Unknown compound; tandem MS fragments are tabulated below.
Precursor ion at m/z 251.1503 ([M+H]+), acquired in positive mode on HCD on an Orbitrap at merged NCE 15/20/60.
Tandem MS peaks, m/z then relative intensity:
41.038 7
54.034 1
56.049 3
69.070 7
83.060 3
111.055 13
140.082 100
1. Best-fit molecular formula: C12H18N4O2
2. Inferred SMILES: O=C(NCc1nc(C2CC2)no1)NC1CCCC1
